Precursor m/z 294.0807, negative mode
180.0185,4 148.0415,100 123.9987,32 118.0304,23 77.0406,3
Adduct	[M-H]-
Formula	C14H17NO4S
Smiles	CS(=O)c1ccc(C(=O)N2CCC(C)(C(=O)O)C2)cc1
Instrument	Bruker timsTOF Pro 2
Collision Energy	60 eV
Ccs	181.8
